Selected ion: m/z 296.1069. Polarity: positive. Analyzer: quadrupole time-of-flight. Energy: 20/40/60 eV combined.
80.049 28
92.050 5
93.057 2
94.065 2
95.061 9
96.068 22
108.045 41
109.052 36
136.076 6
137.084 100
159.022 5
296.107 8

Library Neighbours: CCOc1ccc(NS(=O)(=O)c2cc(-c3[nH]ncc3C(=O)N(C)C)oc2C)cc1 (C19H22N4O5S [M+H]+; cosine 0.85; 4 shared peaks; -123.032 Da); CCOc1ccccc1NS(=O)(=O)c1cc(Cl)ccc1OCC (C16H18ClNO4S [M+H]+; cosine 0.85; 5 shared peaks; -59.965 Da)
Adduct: [M+H]+
Neutral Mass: 295.0991
Formula: C13H17N3O3S
Fragments: 159.022 C5H7N2O2S+, 137.084 C8H11NO+, 136.076 C8H10NO+, 109.052 C6H7NO+, 108.045 C6H6NO+, 96.068 C5H8N2+, 95.061 C5H7N2+, 80.049 C5H6N+
Smiles: CCOc1ccccc1NS(=O)(=O)c1c(C)n[nH]c1C
Name: N-(2-ethoxyphenyl)-3,5-dimethyl-1H-pyrazole-4-sulfonamide
